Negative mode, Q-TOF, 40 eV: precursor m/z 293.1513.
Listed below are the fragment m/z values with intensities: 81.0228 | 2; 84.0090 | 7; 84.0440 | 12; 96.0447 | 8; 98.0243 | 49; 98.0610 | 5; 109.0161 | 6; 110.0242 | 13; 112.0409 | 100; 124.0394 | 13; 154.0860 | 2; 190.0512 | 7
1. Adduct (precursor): [M-H]-
2. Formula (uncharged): C15H22N2O4
3. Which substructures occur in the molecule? amide; lactam; alcohol; furan
4. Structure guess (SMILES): CCC(C)(O)CNC(=O)C1CC(=O)N(Cc2ccco2)C1
